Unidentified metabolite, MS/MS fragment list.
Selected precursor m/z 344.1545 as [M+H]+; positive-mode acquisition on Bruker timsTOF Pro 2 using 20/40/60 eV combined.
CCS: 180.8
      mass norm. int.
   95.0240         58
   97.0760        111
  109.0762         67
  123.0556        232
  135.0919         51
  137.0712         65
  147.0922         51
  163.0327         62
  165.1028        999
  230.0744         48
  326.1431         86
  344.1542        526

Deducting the [M+H]+ adduct from the precursor gives 344.1545 - 1.0073 = 343.1472 Da.
10 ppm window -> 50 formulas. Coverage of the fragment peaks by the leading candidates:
C17H21N5OS +1.6 ppm, 100%
C16H23ClFN3O2 +2.7 ppm, 100%
C15H23FN3O3P +3.3 ppm, 97%
C14H19F2N5O3 +4.7 ppm, 97%
Parsimony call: C17H21N5OS (+1.6 ppm, RDBE 10) beats C16H23ClFN3O2, which covers the fragments equally but needs more heteroatom kinds.
Fragment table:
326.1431 C17H20N5S+, loss of water (H2O)
165.1028 C9H13N2O+, loss of C8H9N3S
123.0556 C6H7N2O+, loss of C11H15N3S
109.0762 C6H9N2+, loss of C11H13N3OS
97.0760 C5H9N2+, loss of C12H13N3OS
Cleaved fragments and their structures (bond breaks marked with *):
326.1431 *CCC(Nc1nc(CC)nc2sccc12)C(*)c1nccn1CC
165.1028 *C1CCOC1c1nccn1CC
123.0556 *OC(*)c1nccn1CC
109.0762 *C(*)c1nccn1CC
All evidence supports C17H21N5OS with the connectivity CCc1nc(NC2CCOC2c2nccn2CC)c2ccsc2n1.
